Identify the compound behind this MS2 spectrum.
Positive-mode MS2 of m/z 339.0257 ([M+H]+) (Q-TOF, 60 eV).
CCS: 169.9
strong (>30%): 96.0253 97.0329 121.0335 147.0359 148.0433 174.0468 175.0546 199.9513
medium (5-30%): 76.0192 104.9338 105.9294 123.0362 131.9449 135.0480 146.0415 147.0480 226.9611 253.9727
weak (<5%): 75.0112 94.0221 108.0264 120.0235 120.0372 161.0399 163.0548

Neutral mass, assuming [M+H]+: 339.0257 - 1.0073 = 338.0184 Da.
Allowing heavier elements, C13H12BrFN4O fits at +1.7 ppm (RDBE 9).
Working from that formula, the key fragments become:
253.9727 C9H6BrFN3+, loss of C4H7NO
174.0468 C9H5FN3+, loss of C4H8BrNO
147.0359 C8H4FN2+, loss of C5H9BrN2O
97.0329 C5H4FN+, loss of C8H9BrN3O
96.0253 C5H3FN+, loss of C8H10BrN3O
Fragment-to-structure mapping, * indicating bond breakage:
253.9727 *Cn1cc(Br)c(-c2ccc(F)cn2)n1
174.0468 *Cn1cc(*)c(-c2ccc(F)cn2)n1
97.0329 *c1ccc(F)cn1
96.0253 *c1ccc(F)cn1
These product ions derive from O=C(Cn1cc(Br)c(-c2ccc(F)cn2)n1)NC1CC1, molecular formula C13H12BrFN4O.
